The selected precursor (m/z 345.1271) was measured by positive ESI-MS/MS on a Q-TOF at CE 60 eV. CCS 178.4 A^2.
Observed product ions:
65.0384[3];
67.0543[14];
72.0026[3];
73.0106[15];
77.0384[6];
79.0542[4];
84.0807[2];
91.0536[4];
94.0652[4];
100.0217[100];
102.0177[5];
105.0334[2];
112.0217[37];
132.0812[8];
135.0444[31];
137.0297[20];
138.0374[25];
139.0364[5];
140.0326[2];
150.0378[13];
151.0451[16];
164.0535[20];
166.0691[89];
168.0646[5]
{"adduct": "[M+H]+", "fragments": "166.0691 C9H12NS+; 112.0217 C5H6NS+; 100.0217 C4H6NS+", "diagnostic_ions": "135.0444 = methylenedioxybenzyl or methoxybenzoyl, 77.0384 = phenyl", "formula": "C18H20N2O3S", "groups": "amide, benzene ring, thiazole", "smiles": "N(C(=O)Cc1ccc2c(c1)OCO2)C1(c2nc(C)cs2)CCCC1"}
